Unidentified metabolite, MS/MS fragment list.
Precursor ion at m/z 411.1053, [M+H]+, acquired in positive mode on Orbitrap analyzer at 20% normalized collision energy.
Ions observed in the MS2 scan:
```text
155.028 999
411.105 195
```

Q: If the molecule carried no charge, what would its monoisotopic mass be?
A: 410.0968
Q: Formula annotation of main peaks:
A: 155.028 C6H7N2OS+
Q: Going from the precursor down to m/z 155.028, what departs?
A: C15H13ClN2
Q: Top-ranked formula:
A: C21H19ClN4OS
Q: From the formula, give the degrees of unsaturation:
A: 14
Q: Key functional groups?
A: amide, thioether, benzene ring, imidazole, aryl chloride
Q: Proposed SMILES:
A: Cn1ccnc1SCC(=O)N1N=C(c2ccccc2)CC1c1ccc(Cl)cc1
